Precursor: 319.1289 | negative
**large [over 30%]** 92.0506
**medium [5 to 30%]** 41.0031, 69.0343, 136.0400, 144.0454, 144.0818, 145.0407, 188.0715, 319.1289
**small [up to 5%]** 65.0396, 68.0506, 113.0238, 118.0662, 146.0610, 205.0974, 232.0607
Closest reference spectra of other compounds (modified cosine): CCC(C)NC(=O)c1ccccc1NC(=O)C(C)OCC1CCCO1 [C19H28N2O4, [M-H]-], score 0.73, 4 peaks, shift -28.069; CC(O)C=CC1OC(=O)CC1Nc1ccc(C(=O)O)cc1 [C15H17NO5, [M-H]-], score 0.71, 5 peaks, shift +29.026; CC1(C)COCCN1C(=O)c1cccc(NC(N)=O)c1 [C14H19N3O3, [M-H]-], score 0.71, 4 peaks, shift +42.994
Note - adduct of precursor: [M-H]-
State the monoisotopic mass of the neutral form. 320.1372
Best-fit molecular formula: C16H20N2O5
Precursor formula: C16H19N2O5-
Note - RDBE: 8
Compound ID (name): 5-[2-(4-morpholinylcarbonyl)anilino]-5-oxopentanoic acid
Propose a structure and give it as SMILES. N1(C(=O)c2ccccc2NC(=O)CCCC(=O)O)CCOCC1
Instrument: Orbitrap ID-X, MSn scans merged into one pseudo-MS2
CE: merged NCE 20/30/40/45/60
